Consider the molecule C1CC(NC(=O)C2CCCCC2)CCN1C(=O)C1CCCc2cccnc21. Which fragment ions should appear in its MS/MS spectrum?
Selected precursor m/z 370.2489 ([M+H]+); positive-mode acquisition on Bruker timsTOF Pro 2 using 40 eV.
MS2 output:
83.086:5
84.081:14
101.108:9
117.058:8
132.081:100
160.076:37
211.181:28
243.149:4
260.176:7
370.250:7
